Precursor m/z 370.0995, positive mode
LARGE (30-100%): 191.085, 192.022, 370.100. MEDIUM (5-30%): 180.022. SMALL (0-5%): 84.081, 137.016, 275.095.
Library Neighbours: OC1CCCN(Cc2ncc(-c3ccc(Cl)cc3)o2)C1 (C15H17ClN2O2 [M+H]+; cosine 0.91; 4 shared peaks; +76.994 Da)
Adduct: [M+H]+
Candidate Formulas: C9H11F4N9O3 (+0.3 ppm), C16H20ClN3O3S (+2.3 ppm), C10H18F2N7O2PS (-7.1 ppm); 127 CHNOPSFCl formulas within 10 ppm
Formula: C16H20ClN3O3S
Fragments: 275.095 C15H16ClN2O+; 192.022 C10H7ClNO+; 180.022 C9H7ClNO+
Smiles: CS(=O)(=O)NC1CCCN(Cc2ncc(-c3ccccc3Cl)o2)C1
Instrument: Bruker timsTOF Pro 2
Collision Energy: 20 eV
Ccs: 185.1
